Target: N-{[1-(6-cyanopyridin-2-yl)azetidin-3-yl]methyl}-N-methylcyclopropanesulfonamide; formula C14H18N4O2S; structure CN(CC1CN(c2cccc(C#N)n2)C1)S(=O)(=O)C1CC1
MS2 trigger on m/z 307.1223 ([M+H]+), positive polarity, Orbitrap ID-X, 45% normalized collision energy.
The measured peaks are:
mz,intensity
41.0386,5
44.0494,5
132.0555,100
144.0555,20
148.0426,18
158.0713,62
172.0871,9
307.1235,4
